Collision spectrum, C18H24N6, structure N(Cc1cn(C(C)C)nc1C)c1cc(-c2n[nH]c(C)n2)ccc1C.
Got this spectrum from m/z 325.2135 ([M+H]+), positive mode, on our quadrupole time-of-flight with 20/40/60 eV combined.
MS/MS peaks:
83.0611 (rel. int. 3)
95.0613 (rel. int. 50)
106.0654 (rel. int. 2)
125.1083 (rel. int. 13)
131.0605 (rel. int. 2)
133.0767 (rel. int. 3)
137.1082 (rel. int. 29)
148.0878 (rel. int. 2)
160.0876 (rel. int. 2)
174.0931 (rel. int. 5)
187.0984 (rel. int. 5)
188.1064 (rel. int. 10)
189.1143 (rel. int. 40)
201.1145 (rel. int. 48)
283.1677 (rel. int. 14)
325.2142 (rel. int. 100)
CCS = 174.9
